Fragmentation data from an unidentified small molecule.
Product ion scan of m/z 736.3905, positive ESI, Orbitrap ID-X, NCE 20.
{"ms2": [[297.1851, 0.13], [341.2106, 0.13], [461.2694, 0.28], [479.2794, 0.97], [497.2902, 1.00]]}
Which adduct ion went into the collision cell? [M+NH4]+. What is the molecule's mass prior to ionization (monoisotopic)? 718.3564. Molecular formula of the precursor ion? C38H58NO13+. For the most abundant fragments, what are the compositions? 497.2902 C30H41O6+; 479.2794 C30H39O5+; 461.2694 C30H37O4+; 341.2106 C22H29O3+; 297.1851 C20H25O2+. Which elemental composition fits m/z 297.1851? C20H25O2+. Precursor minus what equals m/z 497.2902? C8H17NO7. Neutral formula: C38H54O13. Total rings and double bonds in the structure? 12. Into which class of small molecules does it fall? Lipids and lipid-like molecules > Steroids and steroid derivatives > Steroidal glycosides. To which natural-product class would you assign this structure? Terpenoids; Triterpenoids; Cucurbitane triterpenoids. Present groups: ester; ketone; alcohol; glycoside; steroid-type tetracycle. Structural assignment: CC(=O)OC(C)(C)C=CC(=O)C(C)(O)C1C(O)CC2(C)C3CC=C4C(C=C(OC5OC(CO)C(O)C(O)C5O)C(=O)C4(C)C)C3(C)C(=O)CC12C.
